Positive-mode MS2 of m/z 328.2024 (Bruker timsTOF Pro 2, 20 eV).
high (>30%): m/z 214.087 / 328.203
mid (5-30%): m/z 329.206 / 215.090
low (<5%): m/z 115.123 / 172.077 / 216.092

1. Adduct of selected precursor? [M+H]+
2. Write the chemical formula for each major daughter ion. 214.087 C13H12NO2+; 115.123 C6H15N2+
3. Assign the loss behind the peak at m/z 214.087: C6H14N2
4. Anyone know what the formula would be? C19H25N3O2
5. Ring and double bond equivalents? 9
6. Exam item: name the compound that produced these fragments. 1-(3,5-dimethylpiperazin-1-yl)-3-(4-methyl-5-phenyl-1,3-oxazol-2-yl)propan-1-one
7. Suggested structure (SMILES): Cc1nc(CCC(=O)N2CC(C)NC(C)C2)oc1-c1ccccc1
